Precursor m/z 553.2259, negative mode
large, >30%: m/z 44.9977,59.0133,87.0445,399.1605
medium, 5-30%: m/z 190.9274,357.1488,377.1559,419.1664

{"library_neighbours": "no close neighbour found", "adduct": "[M+HCOO]-", "candidate_formulas": "C27H34F2O7 (+0.9 ppm), C20H32ClF3N8O2 (-2.3 ppm), C17H33ClF4N8O3 (-4.6 ppm); 152 CHNOPSFCl formulas within 5 ppm", "formula": "C27H34F2O7", "rdbe": "10", "smiles": "CCCC(=O)OC1(C(=O)COC(C)=O)CCC2C3CC(F)C4=CC(=O)C=CC4(C)C3(F)C(O)CC21C", "name": "difluprednate", "instrument": "Orbitrap ID-X", "collision_energy": "NCE 20"}
